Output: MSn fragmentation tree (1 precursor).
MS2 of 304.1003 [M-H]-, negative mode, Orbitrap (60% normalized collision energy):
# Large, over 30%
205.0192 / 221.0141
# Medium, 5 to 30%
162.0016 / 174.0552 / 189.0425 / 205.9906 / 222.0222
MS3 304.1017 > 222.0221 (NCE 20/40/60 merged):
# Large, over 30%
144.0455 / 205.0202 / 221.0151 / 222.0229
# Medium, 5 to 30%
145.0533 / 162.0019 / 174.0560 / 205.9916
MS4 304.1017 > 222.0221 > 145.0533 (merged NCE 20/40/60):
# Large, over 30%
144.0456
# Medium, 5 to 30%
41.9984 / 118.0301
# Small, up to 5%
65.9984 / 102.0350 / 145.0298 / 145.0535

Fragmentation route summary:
C16H18NO3S- -(C6H10)-> C10H8NO3S- -(CHO2S)-> C9H7NO-
FORMULA: C16H19NO3S
SMILES: c1ccc2c(c1)c(O)c([S+]([O-])C1CCCCC1)c(=O)n2C
